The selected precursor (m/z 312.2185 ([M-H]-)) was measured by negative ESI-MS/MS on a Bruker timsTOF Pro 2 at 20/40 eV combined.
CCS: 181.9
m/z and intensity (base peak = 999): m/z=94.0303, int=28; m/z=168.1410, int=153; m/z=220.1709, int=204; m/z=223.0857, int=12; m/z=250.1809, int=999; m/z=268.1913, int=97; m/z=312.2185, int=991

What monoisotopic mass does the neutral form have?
313.2253
Possible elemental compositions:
C17H31NO4 (+1.5 ppm), C18H27N5 (-2.8 ppm), C10H28FN7O3 (+6.4 ppm); 7 CHNOPSFCl formulas within 10 ppm
What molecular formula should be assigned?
C17H31NO4
Hydrogen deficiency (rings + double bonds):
3
Does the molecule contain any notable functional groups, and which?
amide; alcohol
Q: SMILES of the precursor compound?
CC1CC(C(=O)NCC2(OCCO)CCOC2)CC(C)(C)C1
Name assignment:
N-{[3-(2-hydroxyethoxy)oxolan-3-yl]methyl}-3,3,5-trimethylcyclohexane-1-carboxamide
